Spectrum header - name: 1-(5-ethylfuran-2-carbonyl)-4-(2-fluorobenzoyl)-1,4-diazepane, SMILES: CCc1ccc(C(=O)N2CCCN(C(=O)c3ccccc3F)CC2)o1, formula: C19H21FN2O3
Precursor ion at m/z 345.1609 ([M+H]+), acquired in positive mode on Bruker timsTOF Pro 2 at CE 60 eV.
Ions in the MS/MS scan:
m/z       RA [%]
===================
65.039    3
67.054    6
74.015    5
75.023    10
95.029    57
108.021   7
123.025   100
123.044   81
Collision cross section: 174.9
